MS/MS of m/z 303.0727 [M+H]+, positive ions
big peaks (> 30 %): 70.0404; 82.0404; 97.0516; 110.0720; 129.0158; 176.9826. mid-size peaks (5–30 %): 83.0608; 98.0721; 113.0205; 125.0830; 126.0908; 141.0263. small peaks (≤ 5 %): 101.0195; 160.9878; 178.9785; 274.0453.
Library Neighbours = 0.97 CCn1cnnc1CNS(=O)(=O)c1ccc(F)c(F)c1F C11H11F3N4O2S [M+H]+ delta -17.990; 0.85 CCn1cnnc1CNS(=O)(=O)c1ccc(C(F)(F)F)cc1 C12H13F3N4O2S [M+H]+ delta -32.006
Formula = C11H12F2N4O2S
Precursor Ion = C11H13F2N4O2S+
Smiles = CCn1cnnc1CNS(=O)(=O)c1c(F)cccc1F
Instrument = Bruker timsTOF Pro 2
Collision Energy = 40 eV
Ccs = 161.8
